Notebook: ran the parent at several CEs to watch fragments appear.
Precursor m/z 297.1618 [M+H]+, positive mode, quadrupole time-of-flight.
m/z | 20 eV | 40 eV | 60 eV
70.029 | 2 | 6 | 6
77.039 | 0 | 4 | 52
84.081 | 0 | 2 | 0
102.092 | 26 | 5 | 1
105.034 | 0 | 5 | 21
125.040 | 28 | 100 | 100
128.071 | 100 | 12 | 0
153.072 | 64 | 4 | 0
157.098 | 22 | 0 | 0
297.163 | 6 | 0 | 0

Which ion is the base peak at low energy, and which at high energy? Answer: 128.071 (C6H10NO2+) and 125.040 (C7H6FO+), respectively.
Fragments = 157.098 C7H13N2O2+; 153.072 C9H10FO+; 128.071 C6H10NO2+; 125.040 C7H6FO+; 105.034 C7H5O+; 102.092 C5H12NO+; 77.039 C6H5+
Formula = C15H21FN2O3
Smiles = CCOc1ccc(CNC(=O)N2CCOC(C)C2)cc1F
